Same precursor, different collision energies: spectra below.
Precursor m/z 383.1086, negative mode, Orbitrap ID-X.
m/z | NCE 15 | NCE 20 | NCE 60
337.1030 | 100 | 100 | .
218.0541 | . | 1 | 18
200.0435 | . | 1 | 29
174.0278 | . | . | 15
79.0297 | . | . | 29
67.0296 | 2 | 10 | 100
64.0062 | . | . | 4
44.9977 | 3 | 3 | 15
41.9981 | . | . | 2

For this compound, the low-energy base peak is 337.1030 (C14H12F3N6O-) and the high-energy base peak is 67.0296 (C3H3N2-).
adduct	[M+HCOO]-
fragments	337.1030 C14H12F3N6O-, 200.0435 C8H5F3N3-, 79.0297 C4H3N2-, 67.0296 C3H3N2-
formula	C14H13F3N6O
smiles	Cn1nc(C(F)(F)F)c2cc(C(=O)NCCn3cccn3)cnc21
